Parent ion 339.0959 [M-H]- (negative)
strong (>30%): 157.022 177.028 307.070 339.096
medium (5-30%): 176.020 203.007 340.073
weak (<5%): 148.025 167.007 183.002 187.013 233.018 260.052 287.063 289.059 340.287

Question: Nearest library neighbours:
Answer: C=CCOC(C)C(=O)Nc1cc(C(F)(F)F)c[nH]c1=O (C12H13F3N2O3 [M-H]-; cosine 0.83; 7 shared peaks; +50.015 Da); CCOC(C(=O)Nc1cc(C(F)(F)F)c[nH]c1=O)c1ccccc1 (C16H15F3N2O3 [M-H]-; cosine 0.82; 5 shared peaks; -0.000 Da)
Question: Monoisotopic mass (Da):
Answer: 340.1035
Question: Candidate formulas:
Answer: C16H15F3N2O3 (-0.9 ppm), C12H25N2O3PS2 (-3.7 ppm), C13H16N4O7 (+3.8 ppm), C16H21ClN2O2S (+5.7 ppm), C14H20F3O4P (-5.7 ppm); 88 CHNOPSFCl formulas within 10 ppm
Question: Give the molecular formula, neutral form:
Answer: C16H15F3N2O3
Question: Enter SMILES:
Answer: O=c1[nH]cc(C(F)(F)F)cc1NC(=O)C(Cc1ccccc1)OC
Question: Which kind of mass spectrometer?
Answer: Bruker timsTOF Pro 2
Question: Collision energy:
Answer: 20/40/60 eV combined
Question: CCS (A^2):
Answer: 178.9
